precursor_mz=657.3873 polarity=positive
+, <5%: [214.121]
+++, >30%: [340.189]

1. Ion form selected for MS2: [2M+Na]+
2. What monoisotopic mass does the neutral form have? 317.1991
3. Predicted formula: C19H27NO3
4. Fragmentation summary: 340.189 C19H27NNaO3+
5. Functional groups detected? amide, alcohol, benzene ring, piperidine
6. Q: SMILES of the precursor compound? O=C(N1CCCC(CO)(c2ccccc2)C1)C1(O)CCCCC1
7. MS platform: Bruker timsTOF Pro 2
8. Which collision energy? 40 eV
9. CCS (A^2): 252.2
